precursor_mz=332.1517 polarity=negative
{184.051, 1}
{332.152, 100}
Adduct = [M-H]-
Formula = C19H19N5O
Smiles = O=C(Nc1cccc(-c2ccn[nH]2)c1)c1ccc(N2CCCC2)nc1
Instrument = Orbitrap ID-X
Collision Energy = 20% (normalized)
